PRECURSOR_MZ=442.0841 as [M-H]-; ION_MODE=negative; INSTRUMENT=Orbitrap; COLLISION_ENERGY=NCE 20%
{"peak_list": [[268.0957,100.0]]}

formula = C21H19Cl2N5O2
rdbe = 14
class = Benzopyrazoles / Indazoles
smiles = CC(Oc1ccc2[nH]nc(C=Cc3cnn(CCO)c3)c2c1)c1c(Cl)cncc1Cl
